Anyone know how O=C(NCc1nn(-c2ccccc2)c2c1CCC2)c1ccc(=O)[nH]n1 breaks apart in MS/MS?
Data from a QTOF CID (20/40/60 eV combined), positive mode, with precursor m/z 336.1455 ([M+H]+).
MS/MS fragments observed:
       M/Z         RA assignment
--------------------------------
   197.108        999  C13H13N2+
   336.146        141 C18H18N5O2+
   156.081        100
    77.039         59      C6H5+
   117.058         48
   130.066         42
   170.096         42
   155.067         32
   104.050         30     C7H6N+
   168.079         24
   128.050         21
   182.083         21  C12H10N2+
   185.107         20  C12H13N2+
Collision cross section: 185.1
